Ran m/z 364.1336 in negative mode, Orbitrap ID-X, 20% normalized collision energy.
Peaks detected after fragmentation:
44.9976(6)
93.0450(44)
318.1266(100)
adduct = [M+HCOO]-
neutral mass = 319.1354
candidate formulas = C16H21N3O2S (-0.2 ppm), C8H23ClFN7OS (-1.1 ppm), C10H24Cl2FN5O (+3.8 ppm), C11H16F3N7O (-4.5 ppm); 22 CHNOPSFCl formulas within 5 ppm
formula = C16H21N3O2S
groups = sulfonamide; benzene ring; imidazole
smiles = O=S(=O)(c1ccc(C(C)(C)C)cc1)N1CCc2nc[nH]c2C1
